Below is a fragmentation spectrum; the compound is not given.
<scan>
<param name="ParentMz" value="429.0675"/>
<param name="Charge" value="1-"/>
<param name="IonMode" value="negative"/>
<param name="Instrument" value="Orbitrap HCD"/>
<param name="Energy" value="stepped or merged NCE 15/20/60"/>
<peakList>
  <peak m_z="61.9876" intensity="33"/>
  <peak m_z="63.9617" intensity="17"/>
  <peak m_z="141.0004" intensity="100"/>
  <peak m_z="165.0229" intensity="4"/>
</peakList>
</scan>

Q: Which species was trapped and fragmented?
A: [M-H]-
Q: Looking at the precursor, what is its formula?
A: C21H18ClN2O4S-
Q: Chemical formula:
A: C21H19ClN2O4S
Q: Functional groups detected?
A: methoxy, sulfonamide, benzene ring, aryl chloride
Q: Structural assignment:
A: COc1cccc(C=NNS(=O)(=O)c2ccccc2)c1OCc1cccc(Cl)c1
